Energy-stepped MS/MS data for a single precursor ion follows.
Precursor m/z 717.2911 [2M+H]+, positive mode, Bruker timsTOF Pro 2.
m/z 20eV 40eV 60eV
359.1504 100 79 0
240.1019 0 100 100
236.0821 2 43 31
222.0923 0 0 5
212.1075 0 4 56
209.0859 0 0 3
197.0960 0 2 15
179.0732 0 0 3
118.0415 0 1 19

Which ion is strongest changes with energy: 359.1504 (C21H19N4O2+) at the low end, 240.1019 (C15H14NO2+) at the high end.
{"formula": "C21H18N4O2", "smiles": "COc1ccccc1NC(=O)c1ccc(Cn2nnc3ccccc32)cc1", "name": "4-(1H-1,2,3-benzotriazol-1-ylmethyl)-N-(2-methoxyphenyl)benzamide"}
